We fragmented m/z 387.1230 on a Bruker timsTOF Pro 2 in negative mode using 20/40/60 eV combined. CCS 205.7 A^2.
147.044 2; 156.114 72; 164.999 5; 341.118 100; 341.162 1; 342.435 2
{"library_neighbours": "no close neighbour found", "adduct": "[M+HCOO]-", "formula": "C15H20ClFN4O2", "rdbe": "7", "smiles": "CN(C)C(=O)N1CCN(C(=O)NCc2ccc(Cl)cc2F)CC1", "name": "N4-[(4-chloro-2-fluorophenyl)methyl]-N1,N1-dimethylpiperazine-1,4-dicarboxamide"}
